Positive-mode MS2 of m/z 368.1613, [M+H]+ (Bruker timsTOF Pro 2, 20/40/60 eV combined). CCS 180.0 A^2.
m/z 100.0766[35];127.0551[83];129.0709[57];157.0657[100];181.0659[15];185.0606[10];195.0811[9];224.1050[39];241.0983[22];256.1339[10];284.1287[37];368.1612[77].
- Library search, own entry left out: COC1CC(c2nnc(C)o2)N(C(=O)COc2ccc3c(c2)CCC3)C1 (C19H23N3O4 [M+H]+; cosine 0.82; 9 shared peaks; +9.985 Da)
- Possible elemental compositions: C17H22FN3O5 (-0.9 ppm), C20H21N3O4 (+2.2 ppm), C10H19F6N7O (-4.1 ppm), C12H23ClF5N5 (-6.0 ppm); 71 CHNOPSFCl formulas within 10 ppm
- Which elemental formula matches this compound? C20H21N3O4
- Write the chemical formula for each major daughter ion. 284.1287 C17H18NO3+; 256.1339 C16H18NO2+; 185.0606 C12H9O2+; 157.0657 C11H9O+; 129.0709 C10H9+; 127.0551 C10H7+; 100.0766 C5H10NO+
- Does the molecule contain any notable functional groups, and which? amide; methoxy; benzene ring; pyrrolidine
- Proposed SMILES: COC1CC(c2nnc(C)o2)N(C(=O)COc2ccc3ccccc3c2)C1
